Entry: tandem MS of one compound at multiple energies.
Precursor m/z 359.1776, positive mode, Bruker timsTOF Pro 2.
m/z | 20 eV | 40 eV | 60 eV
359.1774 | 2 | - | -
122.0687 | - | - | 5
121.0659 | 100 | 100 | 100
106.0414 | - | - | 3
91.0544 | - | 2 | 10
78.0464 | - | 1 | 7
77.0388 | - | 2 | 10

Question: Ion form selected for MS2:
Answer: [M+H]+
Question: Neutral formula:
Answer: C20H23FN2O3
Question: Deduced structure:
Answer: COc1ccc(CN2CCN(C(=O)c3ccc(OC)cc3F)CC2)cc1
